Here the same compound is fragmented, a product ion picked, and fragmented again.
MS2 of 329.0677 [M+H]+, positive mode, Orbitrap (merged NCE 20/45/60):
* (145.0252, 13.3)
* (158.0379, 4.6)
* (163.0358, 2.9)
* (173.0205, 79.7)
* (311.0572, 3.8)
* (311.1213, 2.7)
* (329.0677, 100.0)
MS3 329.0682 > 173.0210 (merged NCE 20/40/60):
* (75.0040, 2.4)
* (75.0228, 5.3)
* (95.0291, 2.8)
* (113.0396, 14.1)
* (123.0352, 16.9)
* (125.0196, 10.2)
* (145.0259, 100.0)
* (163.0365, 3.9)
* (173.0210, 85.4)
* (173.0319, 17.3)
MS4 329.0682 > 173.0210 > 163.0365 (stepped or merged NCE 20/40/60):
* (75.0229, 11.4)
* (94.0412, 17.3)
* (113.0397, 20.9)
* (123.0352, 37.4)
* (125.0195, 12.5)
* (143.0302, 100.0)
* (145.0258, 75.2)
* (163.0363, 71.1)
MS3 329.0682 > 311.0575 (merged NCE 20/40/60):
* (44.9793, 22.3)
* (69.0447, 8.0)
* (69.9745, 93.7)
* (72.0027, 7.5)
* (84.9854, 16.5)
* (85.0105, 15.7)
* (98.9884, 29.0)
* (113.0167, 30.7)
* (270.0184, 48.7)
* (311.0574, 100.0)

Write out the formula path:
C13H12F3N4OS+ -(C5H8N4S)-> C8H4F3O+
C13H12F3N4OS+ -(H2O)-> C13H10F3N4S+
1. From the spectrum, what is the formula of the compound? C13H11F3N4OS
2. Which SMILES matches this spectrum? O=C(Nc1nnc2n1CCCS2)c1cccc(C(F)(F)F)c1
